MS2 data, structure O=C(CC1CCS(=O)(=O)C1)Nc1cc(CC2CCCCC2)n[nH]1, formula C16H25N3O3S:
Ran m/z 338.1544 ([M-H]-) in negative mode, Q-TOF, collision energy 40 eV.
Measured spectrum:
m/z:
63.9614,93.0320,178.1347,204.1144,220.1473,272.1756,274.1926
Int.:
82,29,999,500,22,231,136
Ion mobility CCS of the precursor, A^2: 201.9
